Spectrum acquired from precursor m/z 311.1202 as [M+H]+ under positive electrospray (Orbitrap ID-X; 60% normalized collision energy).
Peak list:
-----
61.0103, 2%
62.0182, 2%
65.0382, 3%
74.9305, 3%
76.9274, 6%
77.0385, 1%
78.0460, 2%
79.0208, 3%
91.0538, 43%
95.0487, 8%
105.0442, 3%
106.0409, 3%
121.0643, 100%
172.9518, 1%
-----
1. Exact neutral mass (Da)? 310.1140
2. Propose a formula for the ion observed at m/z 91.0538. C7H7+
3. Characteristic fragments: 91.0538 = benzyl/tropylium
4. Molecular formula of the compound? C18H18N2OS
5. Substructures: methoxy; nitrile; thioether; benzene ring; pyridine
6. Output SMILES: COc1cccc(CSc2nc3c(cc2C#N)CCCC3)c1
